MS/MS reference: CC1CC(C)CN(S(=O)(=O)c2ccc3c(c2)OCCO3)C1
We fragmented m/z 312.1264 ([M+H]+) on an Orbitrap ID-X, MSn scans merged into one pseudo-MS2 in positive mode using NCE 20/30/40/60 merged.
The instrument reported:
(44.0493, 5) <C2H6N+>; (50.0151, 4) <C4H2+>; (51.0229, 12) <C4H3+>; (53.0021, 3); (55.0178, 19); (55.0541, 3) <C4H7+>; (70.0649, 13) <C4H8N+>; (77.0384, 5) <C6H5+>; (79.0177, 14) <C5H3O+>; (79.0540, 3) <C6H7+>; (81.0333, 5) <C5H5O+>; (98.0960, 18) <C6H12N+>; (107.0125, 69) <C6H3O2+>; (112.1119, 41) <C7H14N+>; (113.1197, 6) <C7H15N+>; (151.0387, 13); (153.0544, 22); (199.0057, 90) <C8H7O4S+>; (312.1259, 100) <C15H22NO4S+>
